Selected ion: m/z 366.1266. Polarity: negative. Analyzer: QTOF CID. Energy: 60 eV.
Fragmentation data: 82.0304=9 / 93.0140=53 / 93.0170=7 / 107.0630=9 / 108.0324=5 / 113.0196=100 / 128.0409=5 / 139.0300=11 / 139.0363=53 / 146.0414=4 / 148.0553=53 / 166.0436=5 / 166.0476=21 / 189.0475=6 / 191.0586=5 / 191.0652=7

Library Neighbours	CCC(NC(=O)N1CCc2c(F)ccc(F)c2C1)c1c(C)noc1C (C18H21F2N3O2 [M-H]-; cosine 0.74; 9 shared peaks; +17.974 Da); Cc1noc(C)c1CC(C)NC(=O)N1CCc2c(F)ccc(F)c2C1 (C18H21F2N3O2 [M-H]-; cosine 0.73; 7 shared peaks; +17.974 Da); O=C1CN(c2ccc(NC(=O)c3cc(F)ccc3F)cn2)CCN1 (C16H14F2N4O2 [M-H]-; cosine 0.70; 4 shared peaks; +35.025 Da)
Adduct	[M+HCOO]-
Candidate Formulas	C16H17F2N3O2 (-1.5 ppm), C7H19F3N7O2P (-1.9 ppm), C11H15N9O3 (-4.3 ppm), C14H25ClNO3P (+7.3 ppm), C9H20N7O4P (-9.5 ppm); 42 CHNOPSFCl formulas within 10 ppm
Formula	C16H17F2N3O2
Fragments	166.0476 C9H6F2N-; 148.0553 C9H7FN-; 139.0363 C8H5F2-; 113.0196 C6H3F2-; 93.0140 C6H2F-
Smiles	Cc1noc(C)c1CNC(=O)N1CCc2c(F)ccc(F)c2C1
